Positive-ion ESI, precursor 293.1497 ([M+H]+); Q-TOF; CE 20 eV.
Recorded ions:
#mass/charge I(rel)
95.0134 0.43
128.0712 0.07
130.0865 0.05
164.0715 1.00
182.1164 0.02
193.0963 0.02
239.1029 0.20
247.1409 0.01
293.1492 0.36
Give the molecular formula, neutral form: C15H20N2O4. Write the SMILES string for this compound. OC(=O)CN(CC1CC1)C1CC(NC(=O)c2ccoc2)C1.
